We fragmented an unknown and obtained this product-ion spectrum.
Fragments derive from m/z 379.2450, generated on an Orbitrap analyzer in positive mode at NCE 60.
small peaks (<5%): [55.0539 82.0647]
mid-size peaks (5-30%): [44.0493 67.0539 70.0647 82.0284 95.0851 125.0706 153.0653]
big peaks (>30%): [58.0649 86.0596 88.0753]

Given [M+H]+, one obtains M = 379.2450 - 1.0073 = 378.2377 Da.
16 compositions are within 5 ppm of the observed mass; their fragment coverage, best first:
C18H30N6O3 -0.6 ppm, 100%
C13H31ClN10O +1.7 ppm, 100%
C12H31N10O2P +2.2 ppm, 100%
Result: C18H30N6O3 (-0.6 ppm, RDBE 7). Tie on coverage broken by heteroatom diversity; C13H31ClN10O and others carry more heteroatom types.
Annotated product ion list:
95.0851 C7H11+, loss of C11H20N6O3
88.0753 C4H10NO+, loss of C14H21N5O2
86.0596 C4H8NO+, loss of C14H23N5O2
70.0647 C4H8N+, loss of C14H23N5O3
67.0539 C5H7+, loss of C13H24N6O3
58.0649 C3H8N+, loss of C15H23N5O3
44.0493 C2H6N+, loss of C16H25N5O3
Pieces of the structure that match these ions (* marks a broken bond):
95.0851 *CC1(*)CCCCC1
67.0539 *CCCCC*
Spectrum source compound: CN(C)C(=O)Cn1cc(C(=O)NCC2(N3CCOCC3)CCCCC2)nn1, C18H30N6O3.
